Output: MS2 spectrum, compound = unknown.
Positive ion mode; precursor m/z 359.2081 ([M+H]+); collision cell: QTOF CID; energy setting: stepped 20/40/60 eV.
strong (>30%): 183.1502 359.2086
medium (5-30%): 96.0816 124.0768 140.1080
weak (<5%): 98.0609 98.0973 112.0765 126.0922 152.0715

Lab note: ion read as [M+H]+, so M = 359.2081 - 1.0073 = 358.2008 Da.
formula_candidates=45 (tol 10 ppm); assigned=C19H26N4O3; error=+0.9 ppm; rdbe=9
Fragments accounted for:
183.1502 C10H19N2O+, loss of C9H8N2O2
140.1080 C8H14NO+, loss of C11H13N3O2
124.0768 C7H10NO+, loss of C12H17N3O2
112.0765 C6H10NO+, loss of C13H17N3O2
98.0973 C6H12N+, loss of C13H15N3O3
96.0816 C6H10N+, loss of C13H17N3O3
Which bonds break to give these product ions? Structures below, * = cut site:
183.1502 *CN1CCCC(C(=O)NCCC)C1
98.0973 *CN1CCCC(*)C1
96.0816 *CN1CCCC(*)C1
Assigned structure CCCNC(=O)C1CCCN(CC(=O)N2CC(=O)Nc3ccccc32)C1; molecular formula C19H26N4O3.
